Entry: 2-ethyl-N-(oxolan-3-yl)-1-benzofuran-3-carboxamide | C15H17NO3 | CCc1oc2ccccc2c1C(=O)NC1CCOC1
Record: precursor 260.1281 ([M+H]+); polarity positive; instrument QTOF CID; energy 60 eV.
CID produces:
77.040[0.09]|80.051[0.08]|91.053[0.32]|
102.047[1.00]|115.055[0.58]|116.064[0.07]|
117.067[0.10]|127.054[0.07]|128.052[0.11]|
130.042[0.92]|131.050[0.19]|141.055[0.09]|
144.058[0.08]|145.065[0.08]|156.041[0.09]|
158.039[0.12]|159.044[0.08]|171.065[0.10]|
173.060[0.33]
